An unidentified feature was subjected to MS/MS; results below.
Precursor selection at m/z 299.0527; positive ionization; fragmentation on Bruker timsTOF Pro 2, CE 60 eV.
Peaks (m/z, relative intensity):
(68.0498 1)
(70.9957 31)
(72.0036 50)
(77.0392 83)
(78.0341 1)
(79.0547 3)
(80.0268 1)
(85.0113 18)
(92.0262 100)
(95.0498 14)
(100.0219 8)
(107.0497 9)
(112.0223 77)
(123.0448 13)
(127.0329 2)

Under [M+H]+, neutral M equals 299.0527 - 1.0073 = 298.0454 Da.
Of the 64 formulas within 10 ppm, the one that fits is C12H14N2O3S2 (+2.8 ppm, RDBE 7).
MS2 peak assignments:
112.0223 C5H6NS+, loss of C7H9NO3S
107.0497 C7H7O+, loss of C5H8N2O2S2
100.0219 C4H6NS+, loss of C8H9NO3S
95.0498 C6H7O+, loss of C6H8N2O2S2
92.0262 C6H4O+, loss of C6H11N2O2S2
77.0392 C6H5+, loss of C6H10N2O3S2; phenyl
Matched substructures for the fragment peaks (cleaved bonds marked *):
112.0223 *Cc1nc(C)cs1
107.0497 *c1ccc(OC)cc1
100.0219 *c1nc(C)cs1
95.0498 *Oc1ccc(*)cc1
This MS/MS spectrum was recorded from COc1ccc(S(=O)(=O)NCc2nc(C)cs2)cc1, which has the formula C12H14N2O3S2.
